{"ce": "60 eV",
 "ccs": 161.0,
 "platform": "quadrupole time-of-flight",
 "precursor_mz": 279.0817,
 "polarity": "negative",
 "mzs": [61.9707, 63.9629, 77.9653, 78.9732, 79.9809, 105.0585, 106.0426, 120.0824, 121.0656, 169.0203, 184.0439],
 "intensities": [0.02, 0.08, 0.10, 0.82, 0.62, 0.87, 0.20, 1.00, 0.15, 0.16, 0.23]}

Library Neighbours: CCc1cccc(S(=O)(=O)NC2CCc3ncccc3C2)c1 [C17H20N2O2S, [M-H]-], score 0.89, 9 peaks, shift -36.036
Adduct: [M-H]-
Candidate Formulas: C13H16N2O3S (+2.9 ppm), C10H14F2N2O5 (+6.8 ppm), C6H16F3N4O3P (-8.0 ppm), C13H19ClF2S (+9.2 ppm); 34 CHNOPSFCl formulas within 10 ppm
Formula: C13H16N2O3S
Fragments: 184.0439 C8H10NO2S-, 79.9809 H2NO2S-, 78.9732 HNO2S-
Smiles: CCc1cccc(S(=O)(=O)NCCc2cnoc2)c1
